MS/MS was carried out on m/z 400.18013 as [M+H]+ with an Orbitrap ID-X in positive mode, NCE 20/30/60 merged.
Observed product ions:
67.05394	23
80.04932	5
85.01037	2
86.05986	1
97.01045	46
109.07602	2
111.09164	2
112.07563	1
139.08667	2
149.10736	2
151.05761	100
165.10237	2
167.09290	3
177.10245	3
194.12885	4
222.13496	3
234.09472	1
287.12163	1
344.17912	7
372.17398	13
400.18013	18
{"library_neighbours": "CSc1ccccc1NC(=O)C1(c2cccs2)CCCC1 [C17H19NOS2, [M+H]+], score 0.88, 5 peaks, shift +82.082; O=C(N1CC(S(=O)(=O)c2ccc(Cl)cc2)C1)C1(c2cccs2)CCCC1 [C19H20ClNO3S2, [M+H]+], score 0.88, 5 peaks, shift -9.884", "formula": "C20H25N5O2S", "fragments": "151.05761 C9H11S+; 97.01045 C5H5S+; 67.05394 C5H7+", "smiles": "O=C1CCCN1Cc1cn(C2CN(C(=O)C3(c4cccs4)CCCC3)C2)nn1"}
